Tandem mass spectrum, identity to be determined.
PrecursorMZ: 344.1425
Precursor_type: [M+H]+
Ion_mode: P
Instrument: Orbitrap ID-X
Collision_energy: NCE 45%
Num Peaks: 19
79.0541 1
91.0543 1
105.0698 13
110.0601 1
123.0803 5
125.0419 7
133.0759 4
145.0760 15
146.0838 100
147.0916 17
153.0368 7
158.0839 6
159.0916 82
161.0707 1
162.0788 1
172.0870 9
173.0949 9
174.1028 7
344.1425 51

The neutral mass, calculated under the [M+H]+ assumption, is 344.1425 - 1.0073 = 343.1352 Da.
Elemental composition C18H21N3O2S (-0.7 ppm, RDBE 10), picked from 27 formulas within 5 ppm.
MS2 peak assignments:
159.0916 C10H11N2+, loss of C8H11NO2S
147.0916 C9H11N2+, loss of C9H11NO2S
146.0838 C9H10N2+, loss of C9H12NO2S
145.0760 C9H9N2+, loss of C9H13NO2S
105.0698 C8H9+, loss of C10H13N3O2S
Suggested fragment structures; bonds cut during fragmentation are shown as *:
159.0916 *CCc1cn2cccc(C)c2n1
147.0916 *Cc1cn2cccc(C)c2n1
146.0838 *Cc1cn2cccc(C)c2n1
145.0760 *Cc1cn2cccc(C)c2n1
Verdict: Cc1ccc(S(=O)(=O)NCCc2cn3cccc(C)c3n2)c(C)c1 (formula C18H21N3O2S).
